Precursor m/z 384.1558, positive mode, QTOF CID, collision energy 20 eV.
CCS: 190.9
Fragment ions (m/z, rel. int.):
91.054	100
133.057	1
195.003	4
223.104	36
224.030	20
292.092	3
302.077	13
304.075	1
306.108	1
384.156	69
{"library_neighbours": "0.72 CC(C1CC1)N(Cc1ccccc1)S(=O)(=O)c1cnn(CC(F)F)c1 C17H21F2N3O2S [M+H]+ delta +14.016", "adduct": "[M+H]+", "formula": "C18H23F2N3O2S", "rdbe": "8", "groups": "sulfonamide; benzene ring; pyrazole", "smiles": "O=S(=O)(c1cnn(CC(F)F)c1)N(Cc1ccccc1)C1CCCCC1", "name": "N-benzyl-N-cyclohexyl-1-(2,2-difluoroethyl)-1H-pyrazole-4-sulfonamide"}
